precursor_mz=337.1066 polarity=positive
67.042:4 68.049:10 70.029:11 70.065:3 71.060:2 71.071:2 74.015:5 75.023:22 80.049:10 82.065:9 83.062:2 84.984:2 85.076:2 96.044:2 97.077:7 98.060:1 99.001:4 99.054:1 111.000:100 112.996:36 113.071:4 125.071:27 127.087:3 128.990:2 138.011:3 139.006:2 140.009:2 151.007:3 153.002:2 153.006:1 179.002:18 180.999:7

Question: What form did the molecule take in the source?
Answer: [M+H]+
Question: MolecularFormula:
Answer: C15H17ClN4O3
Question: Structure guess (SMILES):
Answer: COCC(=O)N1CCN(c2nc(-c3cccc(Cl)c3)no2)CC1
Question: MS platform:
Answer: Bruker timsTOF Pro 2
Question: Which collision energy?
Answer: 60 eV
Question: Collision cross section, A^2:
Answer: 180.0
